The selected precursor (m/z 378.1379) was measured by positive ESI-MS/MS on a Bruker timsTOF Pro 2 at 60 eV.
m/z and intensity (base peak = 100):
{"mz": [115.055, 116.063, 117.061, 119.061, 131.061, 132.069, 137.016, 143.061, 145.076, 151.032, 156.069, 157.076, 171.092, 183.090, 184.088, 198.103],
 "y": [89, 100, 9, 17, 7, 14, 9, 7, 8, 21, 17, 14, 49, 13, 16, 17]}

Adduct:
[M+H]+
Fragmentation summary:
198.103 C12H12N3+; 171.092 C11H11N2+; 157.076 C10H9N2+; 156.069 C10H8N2+; 151.032 C9H8Cl+; 119.061 C7H7N2+; 116.063 C9H8+; 115.055 C9H7+
Determine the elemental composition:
C22H20ClN3O
Present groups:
amide, benzene ring, pyridine, aryl chloride
Identify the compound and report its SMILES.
O=C(N1CC=C(c2ccnc3[nH]ccc23)CC1)C1(c2cccc(Cl)c2)CC1
Best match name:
1-[1-(3-chlorophenyl)cyclopropanecarbonyl]-4-{1H-pyrrolo[2,3-b]pyridin-4-yl}-1,2,3,6-tetrahydropyridine
